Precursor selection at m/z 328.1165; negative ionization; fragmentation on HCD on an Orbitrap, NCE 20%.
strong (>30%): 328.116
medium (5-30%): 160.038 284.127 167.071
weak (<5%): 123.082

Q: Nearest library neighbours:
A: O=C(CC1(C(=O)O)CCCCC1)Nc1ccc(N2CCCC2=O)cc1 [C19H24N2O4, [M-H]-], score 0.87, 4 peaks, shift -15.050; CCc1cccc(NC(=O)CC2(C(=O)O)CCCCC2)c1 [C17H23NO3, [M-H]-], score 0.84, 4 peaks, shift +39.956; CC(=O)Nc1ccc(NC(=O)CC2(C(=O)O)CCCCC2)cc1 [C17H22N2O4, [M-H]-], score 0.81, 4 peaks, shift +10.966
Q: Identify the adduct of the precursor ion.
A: [M-H]-
Q: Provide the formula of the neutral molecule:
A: C16H18F3NO3
Q: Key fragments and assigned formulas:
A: 284.127 C15H17F3NO-, 167.071 C9H11O3-, 160.038 C7H5F3N-
Q: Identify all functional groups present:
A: carboxylic acid; amide; benzene ring; trifluoromethyl
Q: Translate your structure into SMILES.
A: O=C(O)CC1(CC(=O)Nc2ccc(C(F)(F)F)cc2)CCCC1
